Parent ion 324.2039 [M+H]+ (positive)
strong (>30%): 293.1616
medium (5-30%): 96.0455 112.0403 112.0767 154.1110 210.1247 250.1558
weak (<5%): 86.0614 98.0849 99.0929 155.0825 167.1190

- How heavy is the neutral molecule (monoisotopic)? 323.1957
- Formula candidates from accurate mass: C13H30N3O4P (-2.4 ppm), C15H25N5O3 (+2.7 ppm), C14H30ClN3O3 (-2.9 ppm), C10H26ClN9O (+5.4 ppm), C14H29NO7 (+6.9 ppm); 15 CHNOPSFCl formulas within 10 ppm
- Which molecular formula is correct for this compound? C15H25N5O3
- Label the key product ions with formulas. 293.1616 C14H21N4O3+; 250.1558 C13H20N3O2+; 210.1247 C10H16N3O2+; 155.0825 C7H11N2O2+; 112.0767 C6H10NO+; 112.0403 C5H6NO2+; 99.0929 C5H11N2+; 96.0455 C5H6NO+
- Neutral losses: CH5N (methylamine) to 293.1616
- Hydrogen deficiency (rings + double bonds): 6
- Best-matching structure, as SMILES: CNC(=O)NC(=O)CCCN1CCN(Cc2cc(C)no2)CC1
- Identify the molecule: 3-methyl-1-(4-{4-[(3-methyl-1,2-oxazol-5-yl)methyl]piperazin-1-yl}butanoyl)urea
- MS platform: Bruker timsTOF Pro 2
- Energy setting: stepped 20/40/60 eV
- Collision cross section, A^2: 176.6
